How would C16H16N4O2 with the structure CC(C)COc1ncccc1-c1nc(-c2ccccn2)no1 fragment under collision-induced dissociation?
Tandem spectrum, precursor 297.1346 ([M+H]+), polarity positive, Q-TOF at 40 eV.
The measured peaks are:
**>30%** 120.0561 [C6H6N3+], 122.0242
**5-30%** 78.0345 [C5H4N+], 94.0293 [C5H4NO+]
